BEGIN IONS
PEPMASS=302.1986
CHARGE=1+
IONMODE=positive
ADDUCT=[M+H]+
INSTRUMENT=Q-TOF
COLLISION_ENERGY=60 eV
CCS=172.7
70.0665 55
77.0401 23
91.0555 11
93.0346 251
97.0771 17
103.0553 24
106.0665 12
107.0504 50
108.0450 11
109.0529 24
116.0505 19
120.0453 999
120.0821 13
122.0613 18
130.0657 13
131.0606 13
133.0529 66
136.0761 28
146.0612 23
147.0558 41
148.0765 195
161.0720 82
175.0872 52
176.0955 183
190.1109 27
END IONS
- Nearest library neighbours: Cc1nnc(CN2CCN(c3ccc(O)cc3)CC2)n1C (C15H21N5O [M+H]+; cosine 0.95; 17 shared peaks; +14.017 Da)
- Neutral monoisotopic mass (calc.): 301.1903
- Molecular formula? C16H23N5O
- PRECURSOR_FORMULA: C16H24N5O+
- For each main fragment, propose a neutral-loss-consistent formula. 175.0872 C10H11N2O+; 161.0720 C9H9N2O+; 148.0765 C9H10NO+; 147.0558 C8H7N2O+; 120.0453 C7H6NO+; 107.0504 C7H7O+; 93.0346 C6H5O+; 70.0665 C4H8N+
- Deduced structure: CCc1nnc(CN2CCN(c3ccc(O)cc3)CC2)n1C
